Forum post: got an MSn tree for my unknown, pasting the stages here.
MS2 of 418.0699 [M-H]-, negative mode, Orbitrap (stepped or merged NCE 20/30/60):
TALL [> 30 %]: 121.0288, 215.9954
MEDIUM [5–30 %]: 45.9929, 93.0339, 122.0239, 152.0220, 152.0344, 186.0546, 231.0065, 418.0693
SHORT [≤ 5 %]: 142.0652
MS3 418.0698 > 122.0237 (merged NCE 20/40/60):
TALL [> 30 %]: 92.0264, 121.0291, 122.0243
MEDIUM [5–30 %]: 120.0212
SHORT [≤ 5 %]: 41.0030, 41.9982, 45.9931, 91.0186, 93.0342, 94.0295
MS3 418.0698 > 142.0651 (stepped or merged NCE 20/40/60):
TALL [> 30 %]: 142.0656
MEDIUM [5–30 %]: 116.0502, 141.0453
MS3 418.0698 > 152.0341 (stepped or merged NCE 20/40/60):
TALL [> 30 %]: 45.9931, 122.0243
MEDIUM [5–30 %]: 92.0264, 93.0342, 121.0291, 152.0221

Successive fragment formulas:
C18H16N3O7S- -(C11H10N2O4S)-> C7H6NO3-
{"formula": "C18H17N3O7S", "smiles": "COc1ccc(S(=O)(=O)NC(Cc2c[nH]c3ccccc23)C(=O)O)cc1[N+](=O)[O-]"}
